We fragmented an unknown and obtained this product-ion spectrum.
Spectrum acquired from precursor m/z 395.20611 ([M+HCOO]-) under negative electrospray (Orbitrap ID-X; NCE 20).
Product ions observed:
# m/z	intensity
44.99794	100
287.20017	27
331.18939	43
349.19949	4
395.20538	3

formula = C20H30O5
smiles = C=C1CCC2C(C)(CO)C(O)CCC2(C)C1CC=C1C(=O)OCC1O
name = Andropanolide
main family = Acanthaceae
